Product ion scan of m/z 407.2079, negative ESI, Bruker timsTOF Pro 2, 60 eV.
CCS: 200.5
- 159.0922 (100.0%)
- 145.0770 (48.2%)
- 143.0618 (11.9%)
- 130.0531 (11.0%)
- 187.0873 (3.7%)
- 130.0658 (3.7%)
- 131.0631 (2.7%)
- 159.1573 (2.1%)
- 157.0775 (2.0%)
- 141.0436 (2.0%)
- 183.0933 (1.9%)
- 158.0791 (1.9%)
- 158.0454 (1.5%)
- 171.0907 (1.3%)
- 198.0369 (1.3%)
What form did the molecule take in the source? [M+HCOO]-. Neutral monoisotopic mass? 362.2107. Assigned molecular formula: C22H26N4O. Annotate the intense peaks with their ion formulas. 187.0873 C11H11N2O-, 159.0922 C10H11N2-, 145.0770 C9H9N2-, 143.0618 C9H7N2-, 130.0658 C9H8N-. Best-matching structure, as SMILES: CCCc1nc2ccccc2n1CC(O)Cn1cnc2cc(C)c(C)cc21. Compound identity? 1-(5,6-dimethyl-1H-1,3-benzodiazol-1-yl)-3-(2-propyl-1H-1,3-benzodiazol-1-yl)propan-2-ol.
